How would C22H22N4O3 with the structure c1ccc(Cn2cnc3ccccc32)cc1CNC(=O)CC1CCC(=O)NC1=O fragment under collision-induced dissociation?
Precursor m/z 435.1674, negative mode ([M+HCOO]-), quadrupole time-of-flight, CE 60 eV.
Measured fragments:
n  peak_mz  I(rel)  Annotation
1  117.046  999  C7H5N2-
2  110.025  191  C5H4NO2-
3  98.025  64  C4H4NO2-
4  109.016  35
5  330.127  30  C20H16N3O2-
6  318.120  22
